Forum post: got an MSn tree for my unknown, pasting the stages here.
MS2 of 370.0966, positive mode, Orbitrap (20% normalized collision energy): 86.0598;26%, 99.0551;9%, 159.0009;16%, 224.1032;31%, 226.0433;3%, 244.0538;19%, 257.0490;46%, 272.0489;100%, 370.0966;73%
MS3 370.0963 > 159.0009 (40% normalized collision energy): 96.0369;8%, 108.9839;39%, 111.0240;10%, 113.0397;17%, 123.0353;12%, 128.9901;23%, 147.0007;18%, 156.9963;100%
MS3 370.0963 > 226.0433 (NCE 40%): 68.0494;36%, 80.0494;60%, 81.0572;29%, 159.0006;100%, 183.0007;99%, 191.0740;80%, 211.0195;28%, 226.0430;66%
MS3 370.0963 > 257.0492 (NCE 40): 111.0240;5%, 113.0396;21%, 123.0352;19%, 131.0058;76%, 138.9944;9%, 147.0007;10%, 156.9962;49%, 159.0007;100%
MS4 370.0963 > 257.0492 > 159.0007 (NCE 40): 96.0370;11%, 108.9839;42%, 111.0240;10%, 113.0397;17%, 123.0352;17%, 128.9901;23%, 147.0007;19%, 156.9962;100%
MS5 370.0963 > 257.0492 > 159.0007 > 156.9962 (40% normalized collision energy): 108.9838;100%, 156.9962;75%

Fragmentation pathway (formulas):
C16H18ClFN3O4+ -(C9H13N3O3)-> C7H5ClFO+
C16H18ClFN3O4+ -(C5H8N2O3)-> C11H10ClFNO+
- Anyone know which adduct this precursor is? [M+H]+
- Best-fit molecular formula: C16H17ClFN3O4
- Annotation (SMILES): C(Oc1ccc(F)c(Cl)c1)C(=O)N1CC(O)CC1c1nnc(CC)o1
